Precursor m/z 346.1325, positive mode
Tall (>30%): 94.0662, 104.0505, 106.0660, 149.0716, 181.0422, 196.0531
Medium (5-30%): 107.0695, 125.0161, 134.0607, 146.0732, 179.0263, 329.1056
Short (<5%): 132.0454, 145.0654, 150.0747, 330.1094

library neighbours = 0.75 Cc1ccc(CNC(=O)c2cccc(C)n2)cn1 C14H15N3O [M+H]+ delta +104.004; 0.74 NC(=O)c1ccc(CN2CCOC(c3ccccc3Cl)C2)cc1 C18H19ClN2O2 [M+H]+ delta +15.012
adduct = [M+H]+
formula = C18H20ClN3O2
neutral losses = H3N (ammonia) to 329.1056
diagnostic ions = 125.0161 = chlorobenzyl
smiles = NC(Cc1ccncc1)C(=O)NC1CCCOc2cc(Cl)ccc21
instrument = Bruker timsTOF Pro 2
collision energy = 40 eV
ccs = 172.7
